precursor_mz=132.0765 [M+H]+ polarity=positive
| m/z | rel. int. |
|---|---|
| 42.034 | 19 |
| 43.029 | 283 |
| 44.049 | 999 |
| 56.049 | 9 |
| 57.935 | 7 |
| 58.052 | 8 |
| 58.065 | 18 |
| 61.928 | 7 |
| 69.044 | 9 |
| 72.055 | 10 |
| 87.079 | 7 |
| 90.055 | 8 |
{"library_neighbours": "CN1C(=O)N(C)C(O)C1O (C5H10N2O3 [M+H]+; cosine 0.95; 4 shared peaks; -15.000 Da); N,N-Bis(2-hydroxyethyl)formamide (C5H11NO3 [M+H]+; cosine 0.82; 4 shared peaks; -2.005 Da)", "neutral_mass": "131.0695", "formula": "C4H9N3O2", "class": "Carboxylic acids and derivatives / Amino acids, peptides, and analogues", "np_class": "Amino acids and Peptides > Small peptides", "smiles": "CN(CC(=O)O)C(=N)N", "name": "creatine", "reported_from": "Homo sapiens, Mus musculus", "instrument": "Orbitrap ID-X", "collision_energy": "NCE 60%"}
